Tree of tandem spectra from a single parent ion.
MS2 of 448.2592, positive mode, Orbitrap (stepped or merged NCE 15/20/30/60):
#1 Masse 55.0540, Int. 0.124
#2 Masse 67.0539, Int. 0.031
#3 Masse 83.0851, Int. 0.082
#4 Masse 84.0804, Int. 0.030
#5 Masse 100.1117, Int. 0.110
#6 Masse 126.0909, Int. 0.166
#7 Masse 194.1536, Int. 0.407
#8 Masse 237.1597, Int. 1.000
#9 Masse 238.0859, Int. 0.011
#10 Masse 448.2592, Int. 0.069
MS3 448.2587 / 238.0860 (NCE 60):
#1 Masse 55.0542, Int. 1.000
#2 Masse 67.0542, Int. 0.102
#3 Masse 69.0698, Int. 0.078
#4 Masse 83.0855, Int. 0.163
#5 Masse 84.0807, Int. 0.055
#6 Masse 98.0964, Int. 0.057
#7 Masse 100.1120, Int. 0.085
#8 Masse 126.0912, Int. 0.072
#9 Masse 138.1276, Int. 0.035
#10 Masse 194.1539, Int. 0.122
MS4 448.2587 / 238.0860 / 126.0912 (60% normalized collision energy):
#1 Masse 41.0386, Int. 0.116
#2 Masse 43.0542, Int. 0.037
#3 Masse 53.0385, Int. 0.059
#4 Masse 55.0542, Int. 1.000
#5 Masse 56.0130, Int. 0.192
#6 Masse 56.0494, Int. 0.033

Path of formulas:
C27H34N3O3+, minus C12H22N2O gives C15H12NO2+, minus C8O gives C7H12NO+
What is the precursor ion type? [M+H]+. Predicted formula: C27H33N3O3. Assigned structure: CC1CCN(C(=O)C2CCN(C(=O)Nc3cccc(-c4ccc5c(c4)CCO5)c3)CC2)CC1.
